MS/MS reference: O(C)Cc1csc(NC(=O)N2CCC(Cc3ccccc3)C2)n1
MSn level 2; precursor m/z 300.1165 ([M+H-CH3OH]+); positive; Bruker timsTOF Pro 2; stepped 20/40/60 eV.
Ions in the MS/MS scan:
intense, over 30%: [300.117 [C16H18N3OS+]]
moderate, 5 to 30%: [70.995 91.054 [C7H7+] 113.017 [C4H5N2S+] 128.062 [C10H8+] 138.996 [C5H3N2OS+] 203.065]
faint, up to 5%: [115.054 [C9H7+]]
Ion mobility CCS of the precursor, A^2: 161.6
